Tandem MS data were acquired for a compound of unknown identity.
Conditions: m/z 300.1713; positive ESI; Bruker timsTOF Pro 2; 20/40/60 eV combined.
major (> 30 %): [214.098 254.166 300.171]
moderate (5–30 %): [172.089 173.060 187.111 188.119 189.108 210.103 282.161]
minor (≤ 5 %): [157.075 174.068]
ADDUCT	[M+H]+
FRAGMENTS	282.161 C17H20N3O+, 254.166 C16H20N3+, 214.098 C12H12N3O+, 188.119 C11H14N3+, 172.089 C10H10N3+
FORMULA	C17H21N3O2
SMILES	C(=O)(Nc1ccc2c(c1)nc(C1CC1)n2C)C1(O)CCCC1
